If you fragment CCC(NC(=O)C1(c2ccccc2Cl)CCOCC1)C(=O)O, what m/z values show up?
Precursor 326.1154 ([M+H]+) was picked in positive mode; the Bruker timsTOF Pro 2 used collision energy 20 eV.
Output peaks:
Abundant [> 30 %]: [195.0576]
Less abundant [5–30 %]: [125.0158, 151.0312, 177.0471, 326.1156]
Low abundance [≤ 5 %]: [165.0473]
CCS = 164.3
